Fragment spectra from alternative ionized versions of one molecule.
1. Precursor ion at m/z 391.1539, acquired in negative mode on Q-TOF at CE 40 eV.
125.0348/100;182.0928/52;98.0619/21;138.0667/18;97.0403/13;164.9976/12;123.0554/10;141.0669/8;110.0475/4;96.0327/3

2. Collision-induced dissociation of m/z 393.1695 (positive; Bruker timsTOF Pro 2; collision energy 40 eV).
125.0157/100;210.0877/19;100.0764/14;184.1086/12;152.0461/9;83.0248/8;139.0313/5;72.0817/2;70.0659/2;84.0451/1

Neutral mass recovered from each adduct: 392.1612 from 391.1539 as [M-H]-, 392.1622 from 393.1695 as [M+H]+.
formula: C19H25ClN4O3
fragments: from the [M+H]+ precursor, 210.0877 C9H12N3O3+, 184.1086 C8H14N3O2+, 152.0461 C6H6N3O2+, 125.0157 C7H6Cl+, 100.0764 C5H10NO+
smiles: Cc1noc(C2CN(C(=O)NC(c3ccccc3Cl)C(C)C)CC(C)O2)n1
